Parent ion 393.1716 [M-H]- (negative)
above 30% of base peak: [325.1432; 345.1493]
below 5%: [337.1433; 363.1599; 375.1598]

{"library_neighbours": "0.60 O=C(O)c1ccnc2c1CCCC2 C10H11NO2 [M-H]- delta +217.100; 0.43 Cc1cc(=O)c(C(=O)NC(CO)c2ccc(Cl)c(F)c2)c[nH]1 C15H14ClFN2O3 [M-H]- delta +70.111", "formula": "C21H27FO6", "precursor_ion": "C21H26FO6-", "fragments": "363.1599 C20H24FO5-, 345.1493 C20H22FO4-, 337.1433 C21H21O4-, 325.1432 C20H21O4-", "neutral_losses": "CH2O (formaldehyde) to 363.1599", "class": "Hydroxysteroids", "smiles": "C1CC2=CC(=O)C=CC2(C)C2(F)C(O)CC3(C)C(CC(O)C3(O)C(=O)CO)C12", "name": "triamcinolone", "instrument": "Orbitrap ID-X", "collision_energy": "NCE 20%"}
